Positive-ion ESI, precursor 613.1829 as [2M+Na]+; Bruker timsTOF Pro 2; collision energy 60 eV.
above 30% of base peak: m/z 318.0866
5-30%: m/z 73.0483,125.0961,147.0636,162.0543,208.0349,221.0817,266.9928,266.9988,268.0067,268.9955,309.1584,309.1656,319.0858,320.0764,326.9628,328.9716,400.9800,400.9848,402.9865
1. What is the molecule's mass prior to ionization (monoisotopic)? 295.0966
2. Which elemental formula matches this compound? C11H16F3N3OS
3. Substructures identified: methoxy; piperidine; trifluoromethyl
4. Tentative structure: COCc1nsc(N2CCCC(CC(F)(F)F)C2)n1
